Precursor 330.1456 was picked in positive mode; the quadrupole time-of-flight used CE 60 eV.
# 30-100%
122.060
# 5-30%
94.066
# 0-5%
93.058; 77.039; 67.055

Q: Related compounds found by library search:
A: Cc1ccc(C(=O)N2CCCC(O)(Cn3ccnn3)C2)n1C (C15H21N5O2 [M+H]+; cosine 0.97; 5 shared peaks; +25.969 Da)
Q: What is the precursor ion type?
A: [M+H]+
Q: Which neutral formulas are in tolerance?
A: C11H25Cl2N5O2 (-0.6 ppm), C17H19N3O4 (+2.3 ppm), C9H23N5O6S (+4.3 ppm), C11H28N3O2PS2 (+6.9 ppm); 47 CHNOPSFCl formulas within 10 ppm
Q: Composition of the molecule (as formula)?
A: C17H19N3O4
Q: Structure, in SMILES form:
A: Cc1ccc(C(=O)Nc2ccc(C(=O)NCCC(=O)O)cc2)n1C
